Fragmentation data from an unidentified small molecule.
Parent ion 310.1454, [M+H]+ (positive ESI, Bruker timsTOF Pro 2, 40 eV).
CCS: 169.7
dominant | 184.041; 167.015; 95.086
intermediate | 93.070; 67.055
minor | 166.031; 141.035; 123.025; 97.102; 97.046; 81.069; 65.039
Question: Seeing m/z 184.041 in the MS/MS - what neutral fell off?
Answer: C8H14O
Question: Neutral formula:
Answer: C16H20FNO4
Question: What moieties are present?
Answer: carboxylic acid, amide, methoxy, benzene ring, aryl fluoride
Question: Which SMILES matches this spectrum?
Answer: COCC1(NC(=O)c2ccc(C(=O)O)cc2F)CCCCC1
